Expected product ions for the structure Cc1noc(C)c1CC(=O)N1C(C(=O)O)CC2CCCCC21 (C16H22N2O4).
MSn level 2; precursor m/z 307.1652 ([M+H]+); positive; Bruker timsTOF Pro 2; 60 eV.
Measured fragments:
#;m/z;int;assignment
1;68.0497;0.36;C4H6N+
2;77.0390;0.36;C6H5+
3;79.0544;1.00;C6H7+
4;81.0699;0.72;C6H9+
5;91.0544;0.35;C7H7+
6;105.0702;0.28;C8H9+
7;110.0598;0.34;C6H8NO+
8;124.1124;0.43;C8H14N+
CCS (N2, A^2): 173.5
